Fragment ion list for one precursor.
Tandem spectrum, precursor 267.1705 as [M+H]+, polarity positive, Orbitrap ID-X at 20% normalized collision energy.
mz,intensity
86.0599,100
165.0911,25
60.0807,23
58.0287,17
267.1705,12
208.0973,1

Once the [M+H]+ adduct is accounted for, M = 267.1705 - 1.0073 = 266.1632 Da.
Accurate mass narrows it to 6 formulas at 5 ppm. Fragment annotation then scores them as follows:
C14H22N2O3 +0.7 ppm, 100%
C7H22N8OS -1.9 ppm, 100%
C11H23FN2O4 -3.6 ppm, 84%
C9H23ClN6O +3.9 ppm, 99%
C8H23N6O2P +4.6 ppm, 99%
Result: C14H22N2O3 (+0.7 ppm, RDBE 5). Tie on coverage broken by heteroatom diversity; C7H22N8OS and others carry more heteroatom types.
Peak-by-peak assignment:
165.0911 C10H13O2+, loss of C4H10N2O
86.0599 C4H8NO+, loss of C10H15NO2
60.0807 C3H10N+, loss of C11H13NO3
58.0287 C2H4NO+, loss of C12H19NO2
The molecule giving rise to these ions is C(CNC(=O)N(C)CC)c1ccc(OC)c(OC)c1 (C14H22N2O3).
